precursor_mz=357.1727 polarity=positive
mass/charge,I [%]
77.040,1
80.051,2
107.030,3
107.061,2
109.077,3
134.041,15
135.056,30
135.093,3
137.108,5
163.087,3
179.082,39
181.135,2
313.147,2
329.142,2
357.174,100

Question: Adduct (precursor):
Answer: [M+H]+
Question: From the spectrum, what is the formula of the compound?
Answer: C19H21FN4O2
Question: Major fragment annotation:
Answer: 179.082 C9H11N2O2+, 134.041 C8H5FN+
Question: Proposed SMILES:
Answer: C1(C)Cc2c(nn(CC)c2C(=O)NCc2ccc(C#N)cc2F)C(C)O1
Question: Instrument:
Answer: Bruker timsTOF Pro 2
Question: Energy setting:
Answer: 20/40/60 eV combined
Question: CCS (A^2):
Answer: 192.8
